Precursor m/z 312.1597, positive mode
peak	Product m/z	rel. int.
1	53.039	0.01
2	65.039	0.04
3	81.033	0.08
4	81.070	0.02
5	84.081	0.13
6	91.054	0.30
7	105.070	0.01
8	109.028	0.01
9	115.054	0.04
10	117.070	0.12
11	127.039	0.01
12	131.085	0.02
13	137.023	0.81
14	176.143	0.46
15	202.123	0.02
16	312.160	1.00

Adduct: [M+H]+
Neutral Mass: 311.1521
Formula: C19H21NO3
Fragments: 176.143 C12H18N+; 137.023 C7H5O3+; 117.070 C9H9+; 115.054 C9H7+; 91.054 C7H7+; 84.081 C5H10N+; 81.033 C5H5O+; 65.039 C5H5+
Groups: amide, phenol, benzene ring, piperidine
Smiles: O=C(c1ccc(O)cc1O)N1CCCCC1Cc1ccccc1
Instrument: Orbitrap ID-X, MSn scans merged into one pseudo-MS2
Collision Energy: stepped or merged NCE 15/20/40/60
